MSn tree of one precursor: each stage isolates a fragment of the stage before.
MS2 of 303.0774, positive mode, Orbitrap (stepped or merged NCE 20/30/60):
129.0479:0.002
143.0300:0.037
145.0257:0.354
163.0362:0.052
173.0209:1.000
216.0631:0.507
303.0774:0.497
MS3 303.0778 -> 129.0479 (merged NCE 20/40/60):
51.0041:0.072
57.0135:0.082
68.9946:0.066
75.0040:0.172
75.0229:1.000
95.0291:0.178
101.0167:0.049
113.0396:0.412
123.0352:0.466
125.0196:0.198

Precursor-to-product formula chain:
C13H14F3N2OS+ -(C8H5F3O)-> C5H9N2S+
1. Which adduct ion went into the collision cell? [M+H]+
2. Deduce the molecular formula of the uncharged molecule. C13H13F3N2OS
3. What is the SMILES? C1CN(C(=O)c2ccc(C(F)(F)F)cc2)C(SCC)=N1
